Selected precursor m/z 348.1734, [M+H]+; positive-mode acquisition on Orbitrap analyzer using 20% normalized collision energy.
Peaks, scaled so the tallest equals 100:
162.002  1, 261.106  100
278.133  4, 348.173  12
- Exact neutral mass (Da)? 347.1667
- Formula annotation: C18H25N3O2S
- Precursor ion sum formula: C18H26N3O2S+
- What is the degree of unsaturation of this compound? 8
- Candidate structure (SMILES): CC(C)C(=O)NC(=S)Nc1ccc(C(=O)N2CCCCCC2)cc1
